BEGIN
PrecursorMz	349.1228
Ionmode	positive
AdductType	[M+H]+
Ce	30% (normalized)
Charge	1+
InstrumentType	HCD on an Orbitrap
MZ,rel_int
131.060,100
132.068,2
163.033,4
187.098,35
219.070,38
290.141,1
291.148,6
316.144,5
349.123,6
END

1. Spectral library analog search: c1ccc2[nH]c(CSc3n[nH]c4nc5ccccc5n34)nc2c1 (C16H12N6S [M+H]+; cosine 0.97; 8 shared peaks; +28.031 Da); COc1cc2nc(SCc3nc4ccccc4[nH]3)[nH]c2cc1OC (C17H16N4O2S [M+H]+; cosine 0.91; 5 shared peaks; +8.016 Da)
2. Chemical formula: C18H16N6S
3. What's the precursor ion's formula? C18H17N6S+
4. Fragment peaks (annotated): 219.070 C10H11N4S+; 187.098 C10H11N4+; 163.033 C8H7N2S+; 131.060 C8H7N2+
5. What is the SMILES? CCn1c2ccccc2n2c(SCc3nc4ccccc4[nH]3)nnc12
